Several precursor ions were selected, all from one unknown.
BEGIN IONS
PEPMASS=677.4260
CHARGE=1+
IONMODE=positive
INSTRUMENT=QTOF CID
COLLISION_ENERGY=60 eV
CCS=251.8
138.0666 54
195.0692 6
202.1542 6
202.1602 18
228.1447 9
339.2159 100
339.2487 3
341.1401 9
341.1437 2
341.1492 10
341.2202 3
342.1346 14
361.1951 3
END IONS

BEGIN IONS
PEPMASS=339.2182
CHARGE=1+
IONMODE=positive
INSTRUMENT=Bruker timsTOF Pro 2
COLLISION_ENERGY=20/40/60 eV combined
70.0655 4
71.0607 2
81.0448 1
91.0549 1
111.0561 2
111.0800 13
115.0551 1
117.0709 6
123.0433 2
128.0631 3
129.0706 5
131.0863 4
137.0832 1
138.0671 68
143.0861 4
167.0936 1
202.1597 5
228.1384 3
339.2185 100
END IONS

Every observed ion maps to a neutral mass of 338.2094 from 677.4260 as [2M+H]+, 338.2109 from 339.2182 as [M+H]+.
{"formula": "C20H26N4O", "fragments": "from the [M+H]+ precursor, 202.1597 C14H20N+, 143.0861 C11H11+, 138.0671 C6H8N3O+, 129.0706 C10H9+, 117.0709 C9H9+", "smiles": "c1(C(=O)N2CCCC2C2CCCc3ccccc32)c(C)nn(C)c1N"}
